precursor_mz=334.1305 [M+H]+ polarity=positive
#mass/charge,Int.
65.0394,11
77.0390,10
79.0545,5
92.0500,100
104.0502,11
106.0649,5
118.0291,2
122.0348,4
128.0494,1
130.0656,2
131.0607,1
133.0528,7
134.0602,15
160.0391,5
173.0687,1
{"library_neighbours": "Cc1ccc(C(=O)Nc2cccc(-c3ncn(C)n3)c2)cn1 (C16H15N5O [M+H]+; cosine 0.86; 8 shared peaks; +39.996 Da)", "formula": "C18H15N5O2", "fragments": "160.0391 C9H6NO2+, 134.0602 C8H8NO+, 122.0348 C5H4N3O+, 106.0649 C7H8N+, 104.0502 C7H6N+, 92.0500 C6H6N+, 77.0390 C6H5+", "rdbe": "14", "smiles": "Cc1ccc2oc(C(=O)Nc3ccn(Cc4cccnc4)n3)cc2n1", "instrument": "Bruker timsTOF Pro 2", "collision_energy": "60 eV", "ccs": "171.3"}
